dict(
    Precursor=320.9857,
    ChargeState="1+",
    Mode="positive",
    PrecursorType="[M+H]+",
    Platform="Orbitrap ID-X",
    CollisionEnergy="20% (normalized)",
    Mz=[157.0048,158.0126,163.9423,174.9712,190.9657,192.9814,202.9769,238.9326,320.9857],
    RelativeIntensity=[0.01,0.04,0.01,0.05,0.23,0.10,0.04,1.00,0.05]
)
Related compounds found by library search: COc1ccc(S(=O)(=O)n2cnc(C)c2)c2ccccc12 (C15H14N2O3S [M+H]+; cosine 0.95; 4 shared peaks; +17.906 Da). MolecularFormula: C11H10Cl2N2O3S. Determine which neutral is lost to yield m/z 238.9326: C4H6N2. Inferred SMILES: COc1cc(Cl)c(S(=O)(=O)n2ccc(C)n2)cc1Cl. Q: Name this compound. 1-(2,5-dichloro-4-methoxybenzenesulfonyl)-3-methyl-1H-pyrazole.
